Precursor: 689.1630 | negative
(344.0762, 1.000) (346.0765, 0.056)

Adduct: [2M-H]-
Neutral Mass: 345.0846
Formula: C15H17F2NO4S
Instrument: Bruker timsTOF Pro 2
Collision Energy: 20 eV
Ccs: 252.1
